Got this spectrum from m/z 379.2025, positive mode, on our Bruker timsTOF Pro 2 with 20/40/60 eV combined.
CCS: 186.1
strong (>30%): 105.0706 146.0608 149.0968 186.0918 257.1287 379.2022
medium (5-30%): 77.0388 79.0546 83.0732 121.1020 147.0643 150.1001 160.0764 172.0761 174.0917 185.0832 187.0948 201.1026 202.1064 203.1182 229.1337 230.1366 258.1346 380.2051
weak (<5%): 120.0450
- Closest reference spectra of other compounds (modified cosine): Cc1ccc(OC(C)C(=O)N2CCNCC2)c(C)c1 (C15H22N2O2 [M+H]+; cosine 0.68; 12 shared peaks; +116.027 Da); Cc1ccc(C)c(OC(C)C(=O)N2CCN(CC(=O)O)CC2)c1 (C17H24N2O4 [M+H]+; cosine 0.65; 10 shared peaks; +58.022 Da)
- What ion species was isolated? [M+H]+
- Candidate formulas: C15H28ClFN6O2 (+1.6 ppm), C23H26N2O3 (+2.3 ppm), C19H30F3O2P (+4.4 ppm), C11H23F5N8O (+9.8 ppm); 62 CHNOPSFCl formulas within 10 ppm
- What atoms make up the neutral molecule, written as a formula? C23H26N2O3
- Which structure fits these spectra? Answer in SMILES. Cc1cccc(OC(C)C(=O)N2CCCC(c3nc4ccccc4o3)C2)c1C
- Exam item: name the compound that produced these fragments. 1-[3-(1,3-benzoxazol-2-yl)piperidin-1-yl]-2-(2,3-dimethylphenoxy)propan-1-one
